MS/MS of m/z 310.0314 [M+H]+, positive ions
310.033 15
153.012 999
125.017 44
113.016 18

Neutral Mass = 309.0242
Candidate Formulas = C12H11N3O3S2 (-0.2 ppm), C12H8F5NOS (-1.8 ppm), C8H14ClF2NO5S (-2.6 ppm), C11H7N3O8 (+2.6 ppm), C9H12FN3O4S2 (-3.9 ppm); 36 CHNOPSFCl formulas within 5 ppm
Formula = C12H11N3O3S2
Fragments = 153.012 C6H5N2OS+, 125.017 C5H5N2S+
Groups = ester; amide; methoxy; thioether; thiophene; pyrimidine
Name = methyl 3-{[(2-pyrimidinylsulfanyl)acetyl]amino}-2-thiophenecarboxylate
Smiles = c1(SCC(=O)Nc2ccsc2C(=O)OC)ncccn1
Instrument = Orbitrap ID-X
Collision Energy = NCE 15
